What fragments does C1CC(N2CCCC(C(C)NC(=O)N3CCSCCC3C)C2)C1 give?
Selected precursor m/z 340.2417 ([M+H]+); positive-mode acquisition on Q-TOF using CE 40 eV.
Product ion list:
+++ (above 30% of base peak): 209.1654 [C12H21N2O+]. ++ (5-30%): 98.0966 [C6H12N+],104.0167 [C3H6NOS+],115.0578 [C6H11S+],116.0170 [C4H6NOS+],132.0846 [C6H14NS+],155.1183 [C8H15N2O+],166.1592 [C11H20N+]. + (below 5%): 112.1126 [C7H14N+],158.0636 [C7H12NOS+],167.1183 [C9H15N2O+],340.2421 [C18H34N3OS+].
Ion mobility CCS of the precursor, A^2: 179.2
